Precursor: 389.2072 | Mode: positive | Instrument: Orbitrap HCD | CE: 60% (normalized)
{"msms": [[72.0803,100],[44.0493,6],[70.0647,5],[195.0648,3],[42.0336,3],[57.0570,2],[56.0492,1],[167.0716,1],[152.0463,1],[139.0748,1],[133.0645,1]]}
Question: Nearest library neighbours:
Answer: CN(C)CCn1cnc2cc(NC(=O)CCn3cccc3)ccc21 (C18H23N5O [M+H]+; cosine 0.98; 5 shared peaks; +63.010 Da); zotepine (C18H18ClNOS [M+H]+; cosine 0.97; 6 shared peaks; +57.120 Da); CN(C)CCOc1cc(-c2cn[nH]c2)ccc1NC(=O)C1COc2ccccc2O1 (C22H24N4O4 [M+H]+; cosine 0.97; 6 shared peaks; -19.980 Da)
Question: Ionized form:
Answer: [M+H]+
Question: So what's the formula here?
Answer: C21H28N2O5
Question: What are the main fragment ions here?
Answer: 72.0803 C4H10N+; 70.0647 C4H8N+; 44.0493 C2H6N+
Question: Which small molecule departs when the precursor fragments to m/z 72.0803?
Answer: C17H19NO5
Question: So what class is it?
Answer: Benzenoids > Benzene and substituted derivatives > Benzoic acids and derivatives
Question: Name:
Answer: trimethobenzamide
Question: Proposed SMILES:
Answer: COc1cc(C(=O)NCc2ccc(OCCN(C)C)cc2)cc(OC)c1OC
